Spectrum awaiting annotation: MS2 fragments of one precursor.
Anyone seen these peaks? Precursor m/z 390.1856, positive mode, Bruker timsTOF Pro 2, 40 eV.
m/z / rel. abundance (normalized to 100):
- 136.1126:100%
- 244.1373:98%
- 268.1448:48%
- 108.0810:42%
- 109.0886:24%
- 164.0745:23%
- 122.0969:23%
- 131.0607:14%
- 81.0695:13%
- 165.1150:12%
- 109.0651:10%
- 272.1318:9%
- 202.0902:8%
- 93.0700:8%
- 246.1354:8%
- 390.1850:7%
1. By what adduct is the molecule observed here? [M+H]+
2. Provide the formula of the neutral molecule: C20H27N3O3S
3. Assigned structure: CCCS(=O)(=O)CCN1CC2CCCC2(c2nc(-c3ccccc3)no2)C1
4. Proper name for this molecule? 5-[(3aS,6aS)-2-[2-(propane-1-sulfonyl)ethyl]-octahydrocyclopenta[c]pyrrol-3a-yl]-3-phenyl-1,2,4-oxadiazole
